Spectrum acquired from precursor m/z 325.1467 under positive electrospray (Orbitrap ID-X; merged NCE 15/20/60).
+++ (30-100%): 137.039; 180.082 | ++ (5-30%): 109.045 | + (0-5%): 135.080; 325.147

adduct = [M+H]+
candidate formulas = C18H17FN4O (+2.4 ppm), C10H24N6O2S2 (-2.4 ppm), C8H18F2N10S (-3.2 ppm), C8H15F3N10O (+3.7 ppm); 24 CHNOPSFCl formulas within 5 ppm
formula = C18H17FN4O
diagnostic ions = 109.045 = fluorobenzyl
groups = amide; benzene ring; aryl fluoride
smiles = Cc1cccc(C(=O)NCCn2cc(-c3ccccc3)nn2)c1F
